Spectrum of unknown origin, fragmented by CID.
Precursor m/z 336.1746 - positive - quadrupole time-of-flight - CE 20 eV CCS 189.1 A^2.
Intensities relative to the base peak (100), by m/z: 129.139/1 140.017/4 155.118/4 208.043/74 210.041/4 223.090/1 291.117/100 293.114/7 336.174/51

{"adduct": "[M+H]+", "neutral_mass": "335.1667", "precursor_ion": "C17H26N3O2S+", "formula": "C17H25N3O2S", "smiles": "c1c(NC(=O)C2CC2)sc(C(=O)NCC(C2CC2)N(C)C)c1C"}
